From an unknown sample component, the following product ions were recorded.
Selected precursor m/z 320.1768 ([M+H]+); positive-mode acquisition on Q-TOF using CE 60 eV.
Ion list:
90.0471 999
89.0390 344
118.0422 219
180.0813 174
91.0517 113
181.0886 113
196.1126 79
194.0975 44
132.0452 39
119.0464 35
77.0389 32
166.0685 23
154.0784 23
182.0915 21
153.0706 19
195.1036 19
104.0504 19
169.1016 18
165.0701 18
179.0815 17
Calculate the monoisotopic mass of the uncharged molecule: 319.1685
Proposed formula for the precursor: C20H22N3O+
Which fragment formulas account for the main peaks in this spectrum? 196.1126 C14H14N+; 181.0886 C13H11N+; 180.0813 C13H10N+; 90.0471 C7H6+; 89.0390 C7H5+
What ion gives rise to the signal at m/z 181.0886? C13H11N+
Fragment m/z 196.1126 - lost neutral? C6H8N2O
Which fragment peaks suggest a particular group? 77.0389 = phenyl
Chemical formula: C20H21N3O
Rings/DBs: 12
Groups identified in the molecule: amide; benzene ring; pyrazole
What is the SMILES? c1(C)cccc(NC(=O)c2ccc(Cn3nc(C)cc3C)cc2)c1
